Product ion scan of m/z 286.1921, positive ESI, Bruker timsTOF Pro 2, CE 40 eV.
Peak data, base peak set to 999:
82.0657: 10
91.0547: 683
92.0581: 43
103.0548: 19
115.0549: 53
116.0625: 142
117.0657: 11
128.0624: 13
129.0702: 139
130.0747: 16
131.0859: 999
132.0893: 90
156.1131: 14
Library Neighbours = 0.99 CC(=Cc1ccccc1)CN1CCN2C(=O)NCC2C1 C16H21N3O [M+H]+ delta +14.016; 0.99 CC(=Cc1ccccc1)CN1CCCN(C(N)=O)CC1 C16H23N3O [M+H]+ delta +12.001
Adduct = [M+H]+
Candidate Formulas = C14H24FN3O2 (-1.5 ppm), C17H23N3O (+2.5 ppm), C7H21F2N9O (+3.9 ppm); 11 CHNOPSFCl formulas within 10 ppm
Formula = C17H23N3O
Fragments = 131.0859 C10H11+, 129.0702 C10H9+, 116.0625 C9H8+, 115.0549 C9H7+, 91.0547 C7H7+
Smiles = CC(=Cc1ccccc1)CN1CCC2C(C1)NC(=O)N2C
